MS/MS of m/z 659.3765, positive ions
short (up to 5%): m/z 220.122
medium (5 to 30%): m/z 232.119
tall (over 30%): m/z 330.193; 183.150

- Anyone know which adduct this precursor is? [2M+H]+
- Mass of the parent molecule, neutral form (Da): 329.1852
- So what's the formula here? C17H23N5O2
- Predicted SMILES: C(c1nc(-c2ccccn2)no1)N1CCNCCC12CCOCC2
- Instrument: Bruker timsTOF Pro 2
- CE: 40 eV
- Collision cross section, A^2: 247.3
